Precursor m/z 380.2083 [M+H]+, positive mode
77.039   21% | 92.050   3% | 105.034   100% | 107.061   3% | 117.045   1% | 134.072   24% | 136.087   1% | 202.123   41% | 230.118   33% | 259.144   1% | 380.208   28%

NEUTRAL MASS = 379.2008
FORMULA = C21H25N5O2
GROUPS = amide, benzene ring, piperidine, pyrimidine
SMILES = CC1(C(=O)N2CCc3nc(N)ncc3C2)CCCN(C(=O)c2ccccc2)C1
INSTRUMENT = Bruker timsTOF Pro 2
COLLISION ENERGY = stepped 20/40/60 eV
CCS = 192.3
